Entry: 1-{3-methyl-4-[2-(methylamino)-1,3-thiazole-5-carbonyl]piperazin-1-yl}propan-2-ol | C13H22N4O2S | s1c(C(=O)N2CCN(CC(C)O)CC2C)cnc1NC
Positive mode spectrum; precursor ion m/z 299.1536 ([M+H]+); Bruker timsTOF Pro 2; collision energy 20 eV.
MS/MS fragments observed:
  299.1539, 33% <C13H23N4O2S+>
  199.0546, 2%
  185.1292, 5% <C9H17N2O2+>
  159.1500, 45% <C8H19N2O+>
  141.1394, 16% <C8H17N2+>
  141.0126, 100% <C5H5N2OS+>
  113.0174, 3% <C4H5N2S+>
Collision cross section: 172.7
